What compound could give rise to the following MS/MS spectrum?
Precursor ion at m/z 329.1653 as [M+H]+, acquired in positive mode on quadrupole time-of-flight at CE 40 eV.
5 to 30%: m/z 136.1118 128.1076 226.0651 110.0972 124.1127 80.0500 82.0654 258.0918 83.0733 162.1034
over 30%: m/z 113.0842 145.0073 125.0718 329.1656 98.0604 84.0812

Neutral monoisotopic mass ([M+H]+): 329.1653 - 1.0073 = 328.1580 Da
Neutral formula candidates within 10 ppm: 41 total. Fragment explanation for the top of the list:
C14H21F5N2O +1.9 ppm, 74%
C12H18F2N8O +2.6 ppm, 76%
C14H24N4O3S +3.4 ppm, 94%
C11H20N8O4 -8.3 ppm, 73%
Taking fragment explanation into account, C14H24N4O3S ranks highest (+3.4 ppm; RDBE 5).
Interpretation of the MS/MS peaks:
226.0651 C9H12N3O2S+, loss of C5H13NO
145.0073 C4H5N2O2S+, loss of C10H20N2O
136.1118 C9H14N+, loss of C5H11N3O3S
128.1076 C7H14NO+, loss of C7H11N3O2S
125.0718 C6H9N2O+, loss of C8H16N2O2S
98.0604 C5H8NO+, loss of C9H17N3O2S
84.0812 C5H10N+, loss of C9H15N3O3S
What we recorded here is 5-{[(2S,4S)-4-methoxy-2-[(pyrrolidin-1-yl)methyl]pyrrolidin-1-yl]sulfonyl}-1-methyl-1H-pyrazole, with formula C14H24N4O3S and SMILES COC1CC(CN2CCCC2)N(S(=O)(=O)c2ccnn2C)C1.
